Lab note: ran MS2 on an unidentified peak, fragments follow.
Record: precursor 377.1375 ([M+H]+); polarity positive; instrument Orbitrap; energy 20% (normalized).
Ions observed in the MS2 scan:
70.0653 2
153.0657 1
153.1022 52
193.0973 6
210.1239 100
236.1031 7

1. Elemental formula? C18H21ClN4O3
2. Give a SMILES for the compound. Cc1cc(C2CCCN2C(=O)CNC(=O)NCc2ccc(Cl)cc2)no1
